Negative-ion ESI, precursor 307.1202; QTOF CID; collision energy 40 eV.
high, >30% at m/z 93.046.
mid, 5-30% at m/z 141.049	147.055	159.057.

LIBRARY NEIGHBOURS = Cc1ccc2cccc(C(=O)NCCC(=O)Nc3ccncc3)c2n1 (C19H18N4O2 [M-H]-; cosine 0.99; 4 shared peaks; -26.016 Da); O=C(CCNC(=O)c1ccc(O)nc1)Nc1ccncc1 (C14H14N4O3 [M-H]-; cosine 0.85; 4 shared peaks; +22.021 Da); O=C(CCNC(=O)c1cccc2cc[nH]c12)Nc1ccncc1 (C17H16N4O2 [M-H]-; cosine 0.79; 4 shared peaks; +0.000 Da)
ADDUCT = [M-H]-
NEUTRAL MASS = 308.1273
FORMULA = C17H16N4O2
SMILES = O=C(CCNC(=O)c1ccc2[nH]ccc2c1)Nc1ccncc1
